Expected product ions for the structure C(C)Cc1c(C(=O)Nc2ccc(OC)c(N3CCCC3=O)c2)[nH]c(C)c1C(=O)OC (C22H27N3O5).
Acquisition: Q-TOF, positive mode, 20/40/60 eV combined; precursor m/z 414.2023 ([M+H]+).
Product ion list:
176.0714 999 C10H10NO2+
382.1766 845 C21H24N3O4+
120.0815 148 C8H10N+
192.0900 127 C10H12N2O2+
207.1137 74 C11H15N2O2+
150.0916 66 C9H12NO+
148.0768 60 C9H10NO+
136.0636 41 C7H8N2O+
233.0920 39 C12H13N2O3+
77.0389 37 C6H5+
79.0549 32 C6H7+
364.1667 31 C21H22N3O3+
93.0703 30
133.0523 29 C8H7NO+
103.0546 25 C8H7+
119.0744 24 C8H9N+
130.0649 24 C9H8N+
182.1196 23 C10H16NO2+
147.0322 22 C8H5NO2+
Ion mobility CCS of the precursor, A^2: 206.3
